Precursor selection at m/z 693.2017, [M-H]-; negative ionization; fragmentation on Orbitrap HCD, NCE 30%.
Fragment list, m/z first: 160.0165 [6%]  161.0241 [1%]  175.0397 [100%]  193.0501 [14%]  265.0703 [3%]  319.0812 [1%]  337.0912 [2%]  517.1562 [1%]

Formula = C32H38O17
Np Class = Shikimates and Phenylpropanoids > Phenylpropanoids (C6-C3)
Smiles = COc1cc(C=CC(=O)OCC2OC(CO)(OC3OC(CO)C(O)C(O)C3O)C(OC(=O)C=Cc3ccc(O)c(OC)c3)C2O)ccc1O
Name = helonioside A
